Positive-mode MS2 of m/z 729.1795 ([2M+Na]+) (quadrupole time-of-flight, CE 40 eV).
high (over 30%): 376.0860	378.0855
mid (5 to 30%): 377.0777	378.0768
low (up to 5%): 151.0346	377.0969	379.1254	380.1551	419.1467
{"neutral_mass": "353.0965", "formula": "C16H20ClN3O2S", "smiles": "CCn1ccnc1SC(C)C(=O)Nc1cc(C)c(Cl)cc1OC"}
